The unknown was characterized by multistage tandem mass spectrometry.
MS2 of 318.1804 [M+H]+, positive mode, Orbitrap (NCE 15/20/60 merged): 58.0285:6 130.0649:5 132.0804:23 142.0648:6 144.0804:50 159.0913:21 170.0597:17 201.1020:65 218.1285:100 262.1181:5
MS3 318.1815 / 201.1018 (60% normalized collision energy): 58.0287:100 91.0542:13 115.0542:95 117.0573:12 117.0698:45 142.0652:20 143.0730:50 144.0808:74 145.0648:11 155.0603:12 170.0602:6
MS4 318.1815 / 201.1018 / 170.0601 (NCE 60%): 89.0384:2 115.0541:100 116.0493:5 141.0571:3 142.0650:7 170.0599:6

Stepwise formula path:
C17H24N3O3+, minus C5H11NO2 gives C12H13N2O+, minus CH5N gives C11H8NO+
FORMULA: C17H23N3O3
SMILES: CNC(=O)C(Cc1c[nH]c2ccccc12)NC(=O)OC(C)(C)C
NAME: Tert-butyl N-[2-(1H-indol-3-yl)-1-(methylcarbamoyl)ethyl]carbamate
